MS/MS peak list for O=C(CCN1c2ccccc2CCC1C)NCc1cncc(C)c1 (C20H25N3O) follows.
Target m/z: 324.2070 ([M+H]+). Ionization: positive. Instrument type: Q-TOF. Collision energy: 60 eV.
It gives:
strong (>30%): 160.1126 [C11H14N+] 145.0893 [C10H11N+] 130.0656 [C9H8N+] 118.0654 [C8H8N+] 91.0548 [C7H7+]
medium (5-30%): 144.0810 [C10H10N+] 132.0812 [C9H10N+] 117.0577 [C8H7N+] 106.0657 [C7H8N+]
weak (<5%): 128.0624 [C10H8+] 121.0768 [C7H9N2+] 77.0392 [C6H5+]
Ion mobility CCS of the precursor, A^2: 183.5
